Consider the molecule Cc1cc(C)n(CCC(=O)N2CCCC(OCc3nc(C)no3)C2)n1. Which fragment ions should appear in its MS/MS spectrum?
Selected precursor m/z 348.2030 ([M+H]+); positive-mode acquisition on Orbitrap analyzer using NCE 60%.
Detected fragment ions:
+++ [>30%]: [84.0808 [C5H10N+],97.0761 [C5H9N2+]]
++ [5-30%]: [55.0179 [C3H3O+],138.0916 [C8H12NO+],151.0868 [C8H11N2O+]]
+ [<5%]: [56.0495 [C3H6N+],109.0761 [C6H9N2+],115.0542]
